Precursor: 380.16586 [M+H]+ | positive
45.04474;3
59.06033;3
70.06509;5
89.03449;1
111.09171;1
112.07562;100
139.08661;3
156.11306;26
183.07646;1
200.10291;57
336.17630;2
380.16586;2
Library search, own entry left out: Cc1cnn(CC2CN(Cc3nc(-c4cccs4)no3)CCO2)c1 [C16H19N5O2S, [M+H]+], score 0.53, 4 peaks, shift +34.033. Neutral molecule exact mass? 379.1591. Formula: C14H25N3O9. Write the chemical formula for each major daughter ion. 200.10291 C8H14N3O3+; 156.11306 C7H14N3O+; 112.07562 C6H10NO+; 70.06509 C4H8N+; 45.04474 CH5N2+. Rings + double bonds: 4. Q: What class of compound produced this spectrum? Carbohydrates and carbohydrate conjugates. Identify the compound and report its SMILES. CC1OC(OC2C(O)C(O)C(O)C(O)C2O)C(N)CC1N=C(N)C(=O)O. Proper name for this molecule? Kasuminl. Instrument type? Orbitrap ID-X. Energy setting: NCE 15.
